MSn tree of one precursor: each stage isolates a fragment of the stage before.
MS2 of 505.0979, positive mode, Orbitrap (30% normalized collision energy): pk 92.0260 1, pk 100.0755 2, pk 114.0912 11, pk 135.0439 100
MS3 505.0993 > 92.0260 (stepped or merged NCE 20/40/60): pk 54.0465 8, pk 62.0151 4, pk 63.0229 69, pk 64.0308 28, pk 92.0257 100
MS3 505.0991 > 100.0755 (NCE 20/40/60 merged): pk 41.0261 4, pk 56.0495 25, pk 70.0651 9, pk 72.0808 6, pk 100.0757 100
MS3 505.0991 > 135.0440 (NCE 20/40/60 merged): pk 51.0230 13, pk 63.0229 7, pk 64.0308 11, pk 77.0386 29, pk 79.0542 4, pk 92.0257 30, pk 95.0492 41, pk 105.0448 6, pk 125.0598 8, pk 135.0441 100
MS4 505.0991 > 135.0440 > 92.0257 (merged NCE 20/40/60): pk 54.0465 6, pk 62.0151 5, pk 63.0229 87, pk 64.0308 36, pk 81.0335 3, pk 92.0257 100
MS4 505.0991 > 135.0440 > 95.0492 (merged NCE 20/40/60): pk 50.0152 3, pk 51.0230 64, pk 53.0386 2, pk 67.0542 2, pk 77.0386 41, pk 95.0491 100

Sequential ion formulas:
C23H26IN2O3+ -(C17H22IN2O2)-> C6H4O+
C23H26IN2O3+ -(C18H16INO2)-> C5H10NO+
C23H26IN2O3+ -(C15H19IN2O)-> C8H7O2+ -(C2H3O)-> C6H4O+
C23H26IN2O3+ -(C15H19IN2O)-> C8H7O2+ -(C2O)-> C6H7O+
1. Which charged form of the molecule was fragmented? [M+H]+
2. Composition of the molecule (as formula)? C23H25IN2O3
3. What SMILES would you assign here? COc1ccc(C(=O)c2c(C)n(CCN3CCOCC3)c3cc(I)ccc23)cc1
